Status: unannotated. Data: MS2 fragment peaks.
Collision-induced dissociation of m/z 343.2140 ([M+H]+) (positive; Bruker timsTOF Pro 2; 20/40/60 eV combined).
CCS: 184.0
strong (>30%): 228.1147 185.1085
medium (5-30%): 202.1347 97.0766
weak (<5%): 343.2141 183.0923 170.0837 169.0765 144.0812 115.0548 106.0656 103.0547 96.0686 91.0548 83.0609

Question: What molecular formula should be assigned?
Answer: C19H26N4O2
Question: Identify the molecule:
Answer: 3-[1-(hydroxymethyl)cyclopentyl]-1-[2-(1-methyl-1H-imidazol-2-yl)-1-phenylethyl]urea
Question: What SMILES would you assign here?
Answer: C(c1nccn1C)C(NC(=O)NC1(CO)CCCC1)c1ccccc1
